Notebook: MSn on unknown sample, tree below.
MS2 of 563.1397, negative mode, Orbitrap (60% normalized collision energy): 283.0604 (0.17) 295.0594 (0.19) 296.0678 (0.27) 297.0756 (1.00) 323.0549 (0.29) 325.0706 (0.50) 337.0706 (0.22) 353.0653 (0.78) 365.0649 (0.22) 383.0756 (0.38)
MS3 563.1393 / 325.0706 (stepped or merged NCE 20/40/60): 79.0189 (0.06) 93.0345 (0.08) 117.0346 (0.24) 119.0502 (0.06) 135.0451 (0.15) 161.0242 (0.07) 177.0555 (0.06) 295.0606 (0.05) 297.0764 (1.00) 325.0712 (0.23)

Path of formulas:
C26H27O14-, minus C8H14O8 gives C18H13O6-
{"adduct": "[M-H]-", "formula": "C26H28O14", "np_class": "Shikimates and Phenylpropanoids; Flavonoids", "smiles": "O=c1cc(-c2ccc(O)cc2)oc2c(C3OCC(O)C(O)C3O)c(O)c(C3OC(CO)C(O)C(O)C3O)c(O)c12", "name": "Schaftoside", "reported_from": "Passiflora incarnata, Vitex polygama, Vitex lucens and others"}
